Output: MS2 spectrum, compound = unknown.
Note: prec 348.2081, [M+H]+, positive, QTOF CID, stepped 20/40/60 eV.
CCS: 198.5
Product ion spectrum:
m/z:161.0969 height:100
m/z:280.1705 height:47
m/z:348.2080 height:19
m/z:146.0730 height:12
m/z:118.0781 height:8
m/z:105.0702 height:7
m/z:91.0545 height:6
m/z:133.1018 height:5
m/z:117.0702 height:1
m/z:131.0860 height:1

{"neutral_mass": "347.1998", "precursor_ion": "C22H26N3O+", "fragments": "280.1705 C19H22NO+, 161.0969 C11H13O+, 118.0781 C9H10+, 105.0702 C8H9+, 91.0545 C7H7+", "diagnostic_ions": "91.0545 = benzyl/tropylium", "formula": "C22H25N3O", "rdbe": "12", "smiles": "c1cn(Cc2ccc(CNC(=O)c3ccc(C(C)(C)C)cc3)cc2)cn1"}
